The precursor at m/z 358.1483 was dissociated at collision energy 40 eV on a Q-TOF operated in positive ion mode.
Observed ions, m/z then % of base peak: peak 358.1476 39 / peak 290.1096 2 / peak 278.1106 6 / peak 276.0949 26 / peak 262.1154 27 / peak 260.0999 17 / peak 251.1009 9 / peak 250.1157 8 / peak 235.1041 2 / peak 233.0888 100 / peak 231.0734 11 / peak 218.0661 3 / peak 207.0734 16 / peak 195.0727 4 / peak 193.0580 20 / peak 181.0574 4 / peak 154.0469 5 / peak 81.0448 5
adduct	[M+H]+
formula	C18H17F2N5O
smiles	N(C(=O)Cn1cccn1)C1CCc2nc(-c3ccc(F)cc3F)cn2C1
